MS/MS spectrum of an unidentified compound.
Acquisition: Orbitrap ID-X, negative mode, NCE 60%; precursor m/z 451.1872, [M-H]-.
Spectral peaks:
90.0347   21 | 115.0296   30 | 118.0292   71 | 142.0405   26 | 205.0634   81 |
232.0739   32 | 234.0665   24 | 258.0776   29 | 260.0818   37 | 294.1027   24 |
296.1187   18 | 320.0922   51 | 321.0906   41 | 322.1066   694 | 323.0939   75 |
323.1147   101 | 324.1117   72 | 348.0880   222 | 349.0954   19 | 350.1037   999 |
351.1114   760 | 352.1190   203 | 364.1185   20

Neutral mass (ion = [M-H]-): 451.1872 + 1.0073 = 452.1945 Da.
5 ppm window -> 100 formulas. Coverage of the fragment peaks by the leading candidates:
C17H30ClFN6O5 -1.2 ppm, 52%
C16H30F2N8OS2 -1.6 ppm, 68%
C21H25ClN10 -1.6 ppm, 74%
C14H33FN4O9S -1.7 ppm, 88%
C26H24N6O2 -3.5 ppm, 100%
Going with C26H24N6O2 here - most fragments fit it, -3.5 ppm off, RDBE 18.
Candidate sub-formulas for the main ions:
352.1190 C21H14N5O-, loss of C5H9NO
350.1037 C21H12N5O-, loss of C5H11NO
323.1147 C20H13N5-, loss of C6H10NO2
322.1066 C20H12N5-, loss of C6H11NO2
205.0634 C13H7N3-, loss of C13H16N3O2
So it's CC(C)NC(=O)COc1cccc(-c2nc(Nc3ccc4[nH]ncc4c3)c3ccccc3n2)c1, which fits C26H24N6O2.
